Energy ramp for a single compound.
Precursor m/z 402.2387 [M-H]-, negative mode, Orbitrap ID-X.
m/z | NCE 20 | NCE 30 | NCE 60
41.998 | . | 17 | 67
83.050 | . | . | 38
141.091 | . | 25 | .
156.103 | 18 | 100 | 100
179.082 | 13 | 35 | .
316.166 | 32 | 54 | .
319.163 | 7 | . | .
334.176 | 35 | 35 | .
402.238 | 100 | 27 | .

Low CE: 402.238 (C22H32N3O4-) most intense. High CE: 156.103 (C8H14NO2-) most intense.
- Which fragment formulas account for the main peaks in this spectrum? 334.176 C17H24N3O4-; 316.166 C17H22N3O3-; 179.082 C9H11N2O2-; 156.103 C8H14NO2-; 141.091 C8H13O2-; 83.050 C5H7O-; 41.998 CNO-
- Best-fit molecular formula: C22H33N3O4
- Molecular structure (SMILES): O=C(CCc1ccc(CNC(C(=O)OC2CCCC2)C2CCCCC2)cn1)NO
- Compound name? HDAC-IN-3
